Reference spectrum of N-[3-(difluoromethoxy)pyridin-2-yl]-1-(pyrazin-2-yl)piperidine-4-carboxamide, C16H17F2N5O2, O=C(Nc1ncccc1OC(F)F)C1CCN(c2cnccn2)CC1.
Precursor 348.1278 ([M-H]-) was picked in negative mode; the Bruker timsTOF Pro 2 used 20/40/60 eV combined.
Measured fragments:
109.041 [999] (C5H5N2O-); 119.026 [238] (C6H3N2O-); 280.121 [34]; 298.131 [857] (C15H16N5O2-); 348.128 [344] (C16H16F2N5O2-)
